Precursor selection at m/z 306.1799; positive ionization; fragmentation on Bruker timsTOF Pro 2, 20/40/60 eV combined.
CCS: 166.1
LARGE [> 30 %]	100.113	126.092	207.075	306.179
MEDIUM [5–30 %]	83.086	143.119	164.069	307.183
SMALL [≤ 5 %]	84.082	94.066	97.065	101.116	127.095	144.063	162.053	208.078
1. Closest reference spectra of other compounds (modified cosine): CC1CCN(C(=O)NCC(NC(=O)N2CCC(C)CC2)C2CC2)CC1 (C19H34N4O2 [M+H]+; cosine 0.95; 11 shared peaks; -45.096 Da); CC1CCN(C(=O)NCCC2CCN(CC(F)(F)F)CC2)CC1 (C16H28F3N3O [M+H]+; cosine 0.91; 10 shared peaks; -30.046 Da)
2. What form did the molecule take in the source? [M+H]+
3. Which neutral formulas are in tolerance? C9H20FN9O2 (+0.7 ppm), C14H22F3N3O (+3.7 ppm), C12H27N5S2 (+6.0 ppm), C9H23N9OS (-6.6 ppm); 16 CHNOPSFCl formulas within 10 ppm
4. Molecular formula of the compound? C14H22F3N3O
5. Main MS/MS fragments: 207.075 C8H10F3N2O+, 126.092 C7H12NO+, 100.113 C6H14N+
6. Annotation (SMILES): CC1CCN(C(=O)NCC23CNCC2(C(F)(F)F)C3)CC1
7. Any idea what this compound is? rac-4-methyl-N-{[(1R,5S)-5-(trifluoromethyl)-3-azabicyclo[3.1.0]hexan-1-yl]methyl}piperidine-1-carboxamide
